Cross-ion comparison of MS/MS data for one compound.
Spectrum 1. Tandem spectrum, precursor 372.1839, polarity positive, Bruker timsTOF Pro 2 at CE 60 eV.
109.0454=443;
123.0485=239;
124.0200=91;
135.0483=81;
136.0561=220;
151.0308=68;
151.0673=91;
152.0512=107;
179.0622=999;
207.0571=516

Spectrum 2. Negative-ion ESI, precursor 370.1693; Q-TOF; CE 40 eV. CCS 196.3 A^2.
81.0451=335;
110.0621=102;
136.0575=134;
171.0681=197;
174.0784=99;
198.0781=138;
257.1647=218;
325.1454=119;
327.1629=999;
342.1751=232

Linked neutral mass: 371.1766 from 372.1839 as [M+H]+; 371.1766 from 370.1693 as [M-H]-
What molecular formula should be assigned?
C19H22FN5O2
Product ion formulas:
from the [M-H]- precursor, 342.1751 C18H21FN5O-; 327.1629 C18H20FN4O-; 325.1454 C18H18FN4O-; 136.0575 C8H7FN-; 81.0451 C4H5N2-
Candidate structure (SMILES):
O=C(c1cc(N2CCNC2=O)ccc1F)N1CCC(Cc2ncc[nH]2)CC1
